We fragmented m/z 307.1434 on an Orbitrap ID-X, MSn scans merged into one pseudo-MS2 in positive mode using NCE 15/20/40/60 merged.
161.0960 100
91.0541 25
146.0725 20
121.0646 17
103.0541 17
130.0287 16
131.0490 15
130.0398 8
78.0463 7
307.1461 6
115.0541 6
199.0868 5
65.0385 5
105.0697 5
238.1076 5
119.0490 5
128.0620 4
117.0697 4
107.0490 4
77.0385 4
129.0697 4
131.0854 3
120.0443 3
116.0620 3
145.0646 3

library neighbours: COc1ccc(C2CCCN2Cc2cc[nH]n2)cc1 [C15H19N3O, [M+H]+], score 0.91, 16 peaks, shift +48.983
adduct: [M+H-H2O]+
candidate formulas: C17H22F2N2S (-1.5 ppm), C19H20N2O3 (-2.2 ppm), C9H21ClF4N6 (+4.5 ppm), C12H26ClN4O2P (-4.6 ppm); 21 CHNOPSFCl formulas within 5 ppm
formula: C19H20N2O3
fragments: 161.0960 C11H13O+; 146.0725 C10H10O+; 121.0646 C8H9O+; 103.0541 C8H7+; 91.0541 C7H7+
smiles: COc1ccc(CC(C)(O)CNC(=O)c2cccc(C#N)c2)cc1
